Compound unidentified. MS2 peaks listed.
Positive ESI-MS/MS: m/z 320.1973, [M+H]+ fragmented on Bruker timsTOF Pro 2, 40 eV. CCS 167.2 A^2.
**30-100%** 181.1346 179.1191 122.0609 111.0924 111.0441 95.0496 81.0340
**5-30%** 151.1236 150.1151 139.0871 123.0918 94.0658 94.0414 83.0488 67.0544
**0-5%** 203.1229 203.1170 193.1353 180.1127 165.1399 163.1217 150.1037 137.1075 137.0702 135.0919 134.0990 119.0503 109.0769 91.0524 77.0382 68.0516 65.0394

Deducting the [M+H]+ adduct from the precursor gives 320.1973 - 1.0073 = 319.1900 Da.
Accurate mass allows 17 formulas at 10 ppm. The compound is C17H25N3O3 (+1.4 ppm, 7 rings plus double bonds).
Annotated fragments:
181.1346 C10H17N2O+, loss of C7H9NO2
179.1191 C10H15N2O+, loss of C7H11NO2
122.0609 C7H8NO+, loss of C10H18N2O2
111.0924 C6H11N2+, loss of C11H15NO3
111.0441 C6H7O2+, loss of C11H19N3O
95.0496 C6H7O+, loss of C11H19N3O2
81.0340 C5H5O+, loss of C12H21N3O2
The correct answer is {5-[({[2-(1,3,5-trimethyl-1H-pyrazol-4-yl)oxolan-3-yl]methyl}amino)methyl]furan-2-yl}methanol, C17H25N3O3, SMILES n1(C)nc(C)c(C2OCCC2CNCc2ccc(CO)o2)c1C.
